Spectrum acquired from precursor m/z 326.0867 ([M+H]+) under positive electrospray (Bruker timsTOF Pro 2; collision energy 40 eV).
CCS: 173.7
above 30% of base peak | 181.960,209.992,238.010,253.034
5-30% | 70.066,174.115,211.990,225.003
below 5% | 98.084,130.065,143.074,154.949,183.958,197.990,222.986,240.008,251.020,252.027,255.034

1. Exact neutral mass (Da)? 325.0790
2. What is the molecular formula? C14H20BrN3O
3. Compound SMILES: CNC(=O)CCN1CCN(c2cccc(Br)c2)CC1
